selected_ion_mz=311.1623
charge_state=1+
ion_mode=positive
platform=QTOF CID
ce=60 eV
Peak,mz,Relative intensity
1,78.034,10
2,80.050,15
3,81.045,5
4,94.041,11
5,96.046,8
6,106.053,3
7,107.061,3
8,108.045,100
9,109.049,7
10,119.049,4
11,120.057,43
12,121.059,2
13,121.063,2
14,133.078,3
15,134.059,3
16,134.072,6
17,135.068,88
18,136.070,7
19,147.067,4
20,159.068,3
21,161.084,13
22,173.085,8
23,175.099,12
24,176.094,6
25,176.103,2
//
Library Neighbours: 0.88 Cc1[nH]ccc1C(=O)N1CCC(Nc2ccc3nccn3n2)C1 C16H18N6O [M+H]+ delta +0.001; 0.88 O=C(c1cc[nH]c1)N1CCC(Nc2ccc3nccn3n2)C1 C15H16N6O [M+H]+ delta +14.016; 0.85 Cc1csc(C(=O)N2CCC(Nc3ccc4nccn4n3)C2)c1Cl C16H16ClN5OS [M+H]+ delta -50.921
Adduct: [M+H]+
Neutral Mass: 310.1542
Formula: C16H18N6O
Fragments: 161.084 C8H9N4+; 135.068 C6H7N4+; 120.057 C6H6N3+; 108.045 C6H6NO+; 80.050 C5H6N+
Smiles: c1cnc2ccc(NC3CCN(C(=O)c4c[nH]cc4C)C3)nn12
